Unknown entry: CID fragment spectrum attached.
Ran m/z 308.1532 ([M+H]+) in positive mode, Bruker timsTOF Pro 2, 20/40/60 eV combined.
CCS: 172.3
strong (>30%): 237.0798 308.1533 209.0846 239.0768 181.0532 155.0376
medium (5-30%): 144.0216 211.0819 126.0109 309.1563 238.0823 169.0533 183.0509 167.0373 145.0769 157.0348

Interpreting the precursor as [M+H]+ gives M = 308.1532 - 1.0073, i.e. 307.1459 Da.
Considering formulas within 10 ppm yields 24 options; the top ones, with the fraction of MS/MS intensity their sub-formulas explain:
C16H22ClN3O +2.6 ppm, 74%
C15H22N3O2P +3.1 ppm, 74%
C14H18FN5O2 +4.8 ppm, 74%
Candidates C16H22ClN3O and C15H22N3O2P share identical fragment coverage; final call C16H22ClN3O (+2.6 ppm, RDBE 7).
What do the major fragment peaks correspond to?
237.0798 C12H14ClN2O+, loss of C4H9N
209.0846 C11H14ClN2+, loss of C5H9NO
181.0532 C9H10ClN2+, loss of C7H13NO
169.0533 C8H10ClN2+, loss of C8H13NO
167.0373 C8H8ClN2+, loss of C8H15NO
155.0376 C7H8ClN2+, loss of C9H15NO
126.0109 C6H5ClN+, loss of C10H18N2O
Best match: Cc1ccnc(N2CCCC(C(=O)NCC3CC3)C2)c1Cl [C16H22ClN3O]
